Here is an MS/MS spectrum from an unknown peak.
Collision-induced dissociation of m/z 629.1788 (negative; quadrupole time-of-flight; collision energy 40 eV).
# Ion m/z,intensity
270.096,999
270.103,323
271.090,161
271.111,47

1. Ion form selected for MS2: [2M-H]-
2. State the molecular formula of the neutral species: C17H17NO3S
3. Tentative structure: CN(C(=O)c1ccc(C(=O)O)s1)C1CCc2ccccc2C1
